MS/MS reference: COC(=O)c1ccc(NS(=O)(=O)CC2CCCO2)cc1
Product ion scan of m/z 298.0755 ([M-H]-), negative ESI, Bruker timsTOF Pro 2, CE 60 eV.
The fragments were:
mass_to_charge: [88.018, 89.026, 90.034, 91.042, 116.014, 118.030, 119.038, 133.016, 134.025, 135.032, 148.040, 150.055]
intensity: [3, 49, 41, 100, 10, 5, 5, 14, 21, 42, 93, 12]
